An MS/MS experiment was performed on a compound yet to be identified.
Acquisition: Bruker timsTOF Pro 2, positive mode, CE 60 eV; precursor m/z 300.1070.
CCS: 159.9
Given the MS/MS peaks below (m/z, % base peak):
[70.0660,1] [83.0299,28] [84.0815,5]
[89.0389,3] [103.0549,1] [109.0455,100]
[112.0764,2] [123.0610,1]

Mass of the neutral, [M+H]+ basis: 300.1070 - 1.0073 = 299.0997 Da
33 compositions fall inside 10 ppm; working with C14H18FNO3S (+1.9 ppm; RDBE 6).
Fragments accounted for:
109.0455 C7H6F+, loss of C7H13NO3S; fluorobenzyl
84.0815 C5H10N+, loss of C9H9FO3S; tetrahydropyridinium (piperidine type)
So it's O=C(CS(=O)(=O)Cc1cccc(F)c1)N1CCCCC1, which fits C14H18FNO3S.
